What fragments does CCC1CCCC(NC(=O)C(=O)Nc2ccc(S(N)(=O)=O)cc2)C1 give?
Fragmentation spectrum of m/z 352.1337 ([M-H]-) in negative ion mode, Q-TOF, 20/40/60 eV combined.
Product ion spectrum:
strong (>30%): 171.0237 [C6H7N2O2S-] 352.1329 [C16H22N3O4S-]
medium (5-30%): 77.9657 [NO2S-] 78.9735 [HNO2S-] 92.0508 [C6H6N-]
weak (<5%): 91.0429 [C6H5N-] 107.0377 [C6H5NO-] 155.0049 [C6H5NO2S-] 281.1323 [C14H21N2O2S-]
